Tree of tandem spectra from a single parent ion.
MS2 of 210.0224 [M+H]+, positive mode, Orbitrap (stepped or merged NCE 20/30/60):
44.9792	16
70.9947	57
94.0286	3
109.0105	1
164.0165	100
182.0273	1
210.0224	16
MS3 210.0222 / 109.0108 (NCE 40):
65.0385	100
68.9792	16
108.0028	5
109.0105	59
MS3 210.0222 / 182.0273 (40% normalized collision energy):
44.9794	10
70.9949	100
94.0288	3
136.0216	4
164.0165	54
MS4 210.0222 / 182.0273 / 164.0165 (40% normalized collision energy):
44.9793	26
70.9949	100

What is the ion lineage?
C9H8NO3S+, minus CO gives C8H8NO2S+, minus H2O gives C8H6NOS+
FORMULA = C9H7NO3S
SMILES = O=C(O)Cc1csc(-c2ccco2)n1
NAME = [2-(2-furyl)-1,3-thiazol-4-yl]acetic acid
